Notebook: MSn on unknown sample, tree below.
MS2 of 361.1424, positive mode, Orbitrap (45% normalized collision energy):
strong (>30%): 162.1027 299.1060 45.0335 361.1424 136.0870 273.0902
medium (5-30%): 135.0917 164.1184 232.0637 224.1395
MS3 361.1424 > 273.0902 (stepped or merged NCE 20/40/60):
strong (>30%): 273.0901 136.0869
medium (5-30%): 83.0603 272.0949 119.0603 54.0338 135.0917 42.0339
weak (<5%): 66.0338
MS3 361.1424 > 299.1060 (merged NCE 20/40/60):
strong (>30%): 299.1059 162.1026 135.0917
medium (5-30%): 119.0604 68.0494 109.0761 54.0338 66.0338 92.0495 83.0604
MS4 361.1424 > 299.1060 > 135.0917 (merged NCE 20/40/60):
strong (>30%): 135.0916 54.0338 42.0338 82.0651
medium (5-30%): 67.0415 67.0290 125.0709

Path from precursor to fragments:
C18H22ClN4O2+ -(C4H8O2)-> C14H14ClN4+
C18H22ClN4O2+ -(C2H6O2)-> C16H16ClN4+
{"adduct": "[M+H]+", "formula": "C18H21ClN4O2", "smiles": "c1(-c2ccc(Cl)cc2)nn2c(NCCOCCO)cc(C)nc2c1C"}
